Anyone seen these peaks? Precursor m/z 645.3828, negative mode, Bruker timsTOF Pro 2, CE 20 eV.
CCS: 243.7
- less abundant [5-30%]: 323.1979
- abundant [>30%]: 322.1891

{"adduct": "[2M-H]-", "formula": "C15H25N5O3", "rdbe": "6"}
